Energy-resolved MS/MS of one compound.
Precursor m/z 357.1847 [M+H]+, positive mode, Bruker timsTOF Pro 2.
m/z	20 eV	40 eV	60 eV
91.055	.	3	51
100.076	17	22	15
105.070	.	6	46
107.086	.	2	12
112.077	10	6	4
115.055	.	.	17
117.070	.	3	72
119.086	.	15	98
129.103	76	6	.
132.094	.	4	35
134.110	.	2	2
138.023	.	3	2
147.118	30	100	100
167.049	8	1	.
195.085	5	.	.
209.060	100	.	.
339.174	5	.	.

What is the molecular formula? C17H28N2O4S. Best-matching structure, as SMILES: c1(C)c(C)c(C)c(C)c(C)c1S(=O)(=O)NCCC(=O)NCCCO. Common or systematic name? N-(3-hydroxypropyl)-3-(2,3,4,5,6-pentamethylbenzenesulfonamido)propanamide.
